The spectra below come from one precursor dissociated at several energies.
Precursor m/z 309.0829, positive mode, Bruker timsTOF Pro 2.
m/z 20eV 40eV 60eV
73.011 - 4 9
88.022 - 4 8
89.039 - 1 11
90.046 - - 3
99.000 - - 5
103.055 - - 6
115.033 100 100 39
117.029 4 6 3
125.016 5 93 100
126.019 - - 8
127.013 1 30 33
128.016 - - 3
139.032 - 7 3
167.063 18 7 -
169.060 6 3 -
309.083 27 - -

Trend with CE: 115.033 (C4H7N2S+) dominant early, 125.016 (C7H6Cl+) dominant late.
1. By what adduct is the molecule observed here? [M+H]+
2. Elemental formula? C15H17ClN2OS
3. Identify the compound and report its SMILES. Cc1csc(NC(=O)C(c2ccc(Cl)cc2)C(C)C)n1
4. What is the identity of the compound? 2-(4-chlorophenyl)-3-methyl-N-(4-methyl-1,3-thiazol-2-yl)butanamide
